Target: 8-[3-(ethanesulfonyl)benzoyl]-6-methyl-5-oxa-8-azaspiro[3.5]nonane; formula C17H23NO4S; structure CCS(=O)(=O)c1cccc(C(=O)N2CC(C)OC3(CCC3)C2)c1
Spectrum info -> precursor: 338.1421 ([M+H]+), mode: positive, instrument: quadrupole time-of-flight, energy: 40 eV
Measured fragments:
mz,Intensity [%],Ion
199.0252,7,
197.0274,100,C9H9O3S+
169.0326,11,C8H9O2S+
168.9960,18,C7H5O3S+
141.0013,16,C6H5O2S+
124.1128,3,C8H14N+
122.9906,2,C6H3OS+
104.0265,3,C7H4O+
Collision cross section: 181.8
